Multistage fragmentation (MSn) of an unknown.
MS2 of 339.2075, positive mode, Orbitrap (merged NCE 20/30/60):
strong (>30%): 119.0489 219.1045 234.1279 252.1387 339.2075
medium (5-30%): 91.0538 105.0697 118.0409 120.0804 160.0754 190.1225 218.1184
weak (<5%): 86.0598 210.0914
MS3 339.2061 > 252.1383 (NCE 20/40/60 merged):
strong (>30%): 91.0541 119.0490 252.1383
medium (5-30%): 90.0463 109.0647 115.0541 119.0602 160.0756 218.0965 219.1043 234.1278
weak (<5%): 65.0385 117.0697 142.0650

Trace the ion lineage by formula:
C21H27N2O2+ -(C4H9NO)-> C17H18NO+
1. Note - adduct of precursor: [M+H]+
2. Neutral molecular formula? C21H26N2O2
3. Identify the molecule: N-(2-isopropylphenyl)-4-(4-morpholinylmethyl)benzamide
4. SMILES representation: CC(C)c1ccccc1NC(=O)c1ccc(CN2CCOCC2)cc1
